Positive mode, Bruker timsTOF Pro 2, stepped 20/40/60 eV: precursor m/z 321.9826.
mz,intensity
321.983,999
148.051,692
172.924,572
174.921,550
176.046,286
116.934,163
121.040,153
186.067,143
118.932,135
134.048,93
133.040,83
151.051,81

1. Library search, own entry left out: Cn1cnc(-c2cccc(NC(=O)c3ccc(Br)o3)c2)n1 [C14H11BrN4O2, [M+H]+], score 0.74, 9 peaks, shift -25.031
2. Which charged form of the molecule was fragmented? [M+H]+
3. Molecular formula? C12H8BrN3O3
4. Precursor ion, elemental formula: C12H9BrN3O3+
5. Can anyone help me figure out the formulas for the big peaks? 176.046 C8H6N3O2+; 172.924 C5H2BrO2+; 148.051 C7H6N3O+; 134.048 C7H6N2O+; 133.040 C7H5N2O+; 116.934 C3H2Br+
6. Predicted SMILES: O=C(Nc1ccc2[nH]c(=O)[nH]c2c1)c1ccc(Br)o1
